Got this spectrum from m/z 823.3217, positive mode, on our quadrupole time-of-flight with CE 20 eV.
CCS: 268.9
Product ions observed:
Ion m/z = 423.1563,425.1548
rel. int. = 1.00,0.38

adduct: [2M+Na]+
neutral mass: 400.1666
formula: C21H25ClN4O2
